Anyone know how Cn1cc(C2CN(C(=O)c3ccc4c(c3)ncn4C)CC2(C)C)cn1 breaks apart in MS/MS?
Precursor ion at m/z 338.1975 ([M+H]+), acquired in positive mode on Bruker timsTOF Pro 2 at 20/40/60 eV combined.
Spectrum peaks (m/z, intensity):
> 30 %: 159.0569 [C9H7N2O+], 338.1997 [C19H24N5O+]. 5–30 %: 95.0615 [C5H7N2+], 131.0614 [C8H7N2+]. ≤ 5 %: 188.0830 [C10H10N3O+].
